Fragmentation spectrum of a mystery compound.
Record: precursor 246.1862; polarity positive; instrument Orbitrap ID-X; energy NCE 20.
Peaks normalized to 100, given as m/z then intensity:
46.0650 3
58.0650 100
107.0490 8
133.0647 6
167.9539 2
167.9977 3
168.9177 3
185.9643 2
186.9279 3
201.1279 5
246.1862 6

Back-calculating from [M+H-H2O]+, 246.1862 + 17.0033 yields a neutral mass of 263.1895 Da.
Entry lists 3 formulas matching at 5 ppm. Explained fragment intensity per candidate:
C13H26FNO3 -0.7 ppm, 76%
C16H25NO2 +3.6 ppm, 90%
Final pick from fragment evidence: C16H25NO2, at +3.6 ppm, RDBE 5.
Taking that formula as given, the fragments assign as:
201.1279 C14H17O+, loss of dimethylamine or ethylamine (C2H7N)
133.0647 C9H9O+, loss of C7H15N
107.0490 C7H7O+, loss of C9H17N
58.0650 C3H8N+, loss of C13H16O; dimethyliminium
Parts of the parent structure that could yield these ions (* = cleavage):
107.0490 *C(*)c1ccc(O)cc1
58.0650 *CN(C)C
Spectrum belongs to Desvenlafaxine (C16H25NO2); structure given as CN(C)CC(c1ccc(O)cc1)C1(O)CCCCC1.
Class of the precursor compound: Organic oxygen compounds > Organooxygen compounds > Alcohols and polyols
